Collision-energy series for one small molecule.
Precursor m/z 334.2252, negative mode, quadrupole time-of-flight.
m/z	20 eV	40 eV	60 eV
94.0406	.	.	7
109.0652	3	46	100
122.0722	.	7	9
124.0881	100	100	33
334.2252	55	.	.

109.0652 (C7H9O-) becomes the base peak at high energy, while 124.0881 (C6H10N3-) holds that role at low energy.
adduct: [M-H]-
fragments: 124.0881 C6H10N3-, 109.0652 C7H9O-
formula: C17H29N5O2
smiles: CCc1cc(NC(=O)NC2CCN(CC3CCOC3)CC2)n(C)n1
